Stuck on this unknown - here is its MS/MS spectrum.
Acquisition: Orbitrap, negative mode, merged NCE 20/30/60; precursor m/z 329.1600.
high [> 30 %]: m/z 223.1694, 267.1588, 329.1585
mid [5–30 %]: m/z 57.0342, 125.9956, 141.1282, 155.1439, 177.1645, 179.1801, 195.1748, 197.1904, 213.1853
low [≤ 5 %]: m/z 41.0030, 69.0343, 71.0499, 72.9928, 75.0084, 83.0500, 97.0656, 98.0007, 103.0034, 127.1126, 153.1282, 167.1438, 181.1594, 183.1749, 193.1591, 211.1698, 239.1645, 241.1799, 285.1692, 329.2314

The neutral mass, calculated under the [M-H]- assumption, is 329.1600 + 1.0073 = 330.1673 Da.
Exam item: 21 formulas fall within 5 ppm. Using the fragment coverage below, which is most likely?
C14H28F2O4S -1.1 ppm, 76%
C10H27N4O6P +1.4 ppm, 75%
C16H26O7 -1.7 ppm, 100%
C17H27FO3S +2.4 ppm, 98%
C9H23FN6O6 +2.9 ppm, 69%
Coverage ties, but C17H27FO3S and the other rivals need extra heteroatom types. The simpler C16H26O7 is right (-1.7 ppm; RDBE 4).
Which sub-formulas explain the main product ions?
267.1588 C15H23O4-, loss of CH2O3
223.1694 C14H23O2-, loss of C2H2O5
213.1853 C13H25O2-, loss of C3O5
197.1904 C13H25O-, loss of C3O6
155.1439 C10H19O-, loss of C6H6O6
We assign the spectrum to 4-decyl-3-hydroxy-5-oxooxolane-2,3-dicarboxylic acid, formula C16H26O7, SMILES CCCCCCCCCCC1C(=O)OC(C(=O)O)C1(O)C(=O)O.
Molecule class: Carboxylic acids and derivatives / Tricarboxylic acids and derivatives
